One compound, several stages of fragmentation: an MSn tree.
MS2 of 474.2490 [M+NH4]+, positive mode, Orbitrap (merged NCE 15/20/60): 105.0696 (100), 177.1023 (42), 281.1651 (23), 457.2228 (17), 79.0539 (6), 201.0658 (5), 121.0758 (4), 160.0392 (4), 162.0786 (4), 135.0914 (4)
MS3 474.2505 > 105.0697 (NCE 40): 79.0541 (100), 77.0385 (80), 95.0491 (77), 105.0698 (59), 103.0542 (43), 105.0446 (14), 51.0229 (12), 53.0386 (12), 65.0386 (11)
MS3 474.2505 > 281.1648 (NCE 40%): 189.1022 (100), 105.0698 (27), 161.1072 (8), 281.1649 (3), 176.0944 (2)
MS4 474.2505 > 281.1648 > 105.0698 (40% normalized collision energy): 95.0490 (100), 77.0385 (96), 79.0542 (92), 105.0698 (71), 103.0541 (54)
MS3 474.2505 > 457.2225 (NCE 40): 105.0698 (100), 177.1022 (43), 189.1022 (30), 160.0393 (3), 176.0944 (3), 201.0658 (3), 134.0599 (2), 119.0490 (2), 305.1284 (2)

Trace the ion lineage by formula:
C27H32N5O3+ -(C19H23N5O3)-> C8H9+
C27H32N5O3+ -(H3N)-> C27H29N4O3+
1. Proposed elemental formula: C27H28N4O3
2. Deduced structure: Cc1ccc(CNC(=O)c2cccc(CNC(=O)Nc3ccc4c(c3)CCC(=O)N4C)c2)cc1
